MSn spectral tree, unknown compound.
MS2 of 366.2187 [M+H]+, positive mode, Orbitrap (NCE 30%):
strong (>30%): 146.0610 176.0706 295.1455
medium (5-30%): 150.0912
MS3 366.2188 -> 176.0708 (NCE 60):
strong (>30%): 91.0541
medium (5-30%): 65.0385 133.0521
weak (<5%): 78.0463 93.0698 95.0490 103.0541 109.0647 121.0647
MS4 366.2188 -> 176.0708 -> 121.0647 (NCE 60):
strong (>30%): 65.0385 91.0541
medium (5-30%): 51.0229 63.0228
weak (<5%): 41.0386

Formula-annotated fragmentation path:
C19H29FN3O3+ -(C9H19FN2O)-> C10H10NO2+ -(C2HNO)-> C8H9O+
formula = C19H28FN3O3
smiles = COc1ccccc1C(CNC(=O)N1CCC(F)(CO)C1)N1CCCC1
